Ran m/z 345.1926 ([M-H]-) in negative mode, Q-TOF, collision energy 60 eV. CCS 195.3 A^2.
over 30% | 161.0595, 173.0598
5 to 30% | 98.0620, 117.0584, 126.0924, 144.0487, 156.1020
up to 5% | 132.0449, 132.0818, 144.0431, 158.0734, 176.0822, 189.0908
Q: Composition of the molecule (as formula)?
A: C18H26N4O3
Q: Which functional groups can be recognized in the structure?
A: amide; pyridine; pyrazole
Q: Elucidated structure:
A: CCC1CC(C(=O)NCc2c(C)nc3c(c2C)c(=O)[nH]n3C)CCO1
